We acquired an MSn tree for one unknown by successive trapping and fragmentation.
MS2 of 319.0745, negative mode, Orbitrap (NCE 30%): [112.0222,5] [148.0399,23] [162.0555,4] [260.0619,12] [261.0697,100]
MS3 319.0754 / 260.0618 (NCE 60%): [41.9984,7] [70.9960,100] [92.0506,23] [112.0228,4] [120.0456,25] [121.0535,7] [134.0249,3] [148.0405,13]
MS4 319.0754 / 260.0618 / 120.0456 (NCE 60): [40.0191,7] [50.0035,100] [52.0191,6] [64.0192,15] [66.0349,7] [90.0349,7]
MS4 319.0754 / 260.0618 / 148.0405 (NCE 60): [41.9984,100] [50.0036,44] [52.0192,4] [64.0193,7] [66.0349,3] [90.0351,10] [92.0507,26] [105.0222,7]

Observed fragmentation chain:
C15H15N2O4S-, minus C2H3O2 gives C13H12N2O2S-, minus C6H6NOS gives C7H6NO-
C15H15N2O4S-, minus C2H3O2 gives C13H12N2O2S-, minus C5H6NS gives C8H6NO2-
ADDUCT: [M-H]-
FORMULA: C15H16N2O4S
SMILES: Cc1nc(C)c(C(=O)Nc2ccc(OCC(=O)O)cc2C)s1
